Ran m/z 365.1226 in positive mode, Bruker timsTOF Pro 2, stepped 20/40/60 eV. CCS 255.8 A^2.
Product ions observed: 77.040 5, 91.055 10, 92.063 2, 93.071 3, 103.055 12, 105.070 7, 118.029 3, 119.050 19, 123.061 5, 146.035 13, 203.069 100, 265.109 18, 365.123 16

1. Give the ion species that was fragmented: [M+H]+
2. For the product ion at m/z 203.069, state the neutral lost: C7H6N4O
3. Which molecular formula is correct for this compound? C17H15F3N4O2
4. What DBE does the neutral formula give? 11
5. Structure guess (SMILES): [nH]1nnc2cc(C(=O)NCc3ccc(COCC(F)(F)F)cc3)ccc12
6. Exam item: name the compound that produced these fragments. N-({4-[(2,2,2-trifluoroethoxy)methyl]phenyl}methyl)-1H-1,2,3-benzotriazole-5-carboxamide
